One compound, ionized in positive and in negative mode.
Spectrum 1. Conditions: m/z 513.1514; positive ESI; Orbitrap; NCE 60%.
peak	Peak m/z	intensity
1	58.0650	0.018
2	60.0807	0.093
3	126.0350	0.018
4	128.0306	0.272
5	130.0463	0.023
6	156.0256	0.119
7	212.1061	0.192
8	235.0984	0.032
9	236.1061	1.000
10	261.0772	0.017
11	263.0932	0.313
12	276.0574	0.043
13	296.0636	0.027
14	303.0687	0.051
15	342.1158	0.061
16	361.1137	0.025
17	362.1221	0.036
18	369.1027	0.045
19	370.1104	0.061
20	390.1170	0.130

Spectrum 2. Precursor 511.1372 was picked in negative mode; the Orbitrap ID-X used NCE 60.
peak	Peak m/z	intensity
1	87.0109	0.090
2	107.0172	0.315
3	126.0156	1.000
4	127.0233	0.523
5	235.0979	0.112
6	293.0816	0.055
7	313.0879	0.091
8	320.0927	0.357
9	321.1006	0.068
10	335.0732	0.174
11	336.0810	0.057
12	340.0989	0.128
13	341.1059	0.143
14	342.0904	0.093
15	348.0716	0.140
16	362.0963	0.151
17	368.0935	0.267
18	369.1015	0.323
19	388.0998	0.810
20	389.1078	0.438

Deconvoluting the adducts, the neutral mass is 512.1441 from 513.1514 as [M+H]+; 512.1445 from 511.1372 as [M-H]-.
1. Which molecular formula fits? C24H22F2N6O3S
2. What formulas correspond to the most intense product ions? from the [M-H]- precursor, 126.0156 C6H2F2N-, 107.0172 C3H7O2S-
3. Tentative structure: CCN(C)S(=O)(=O)Nc1ccc(F)c(C(=O)c2c[nH]c3ncc(-c4cnc(C5CC5)nc4)cc23)c1F
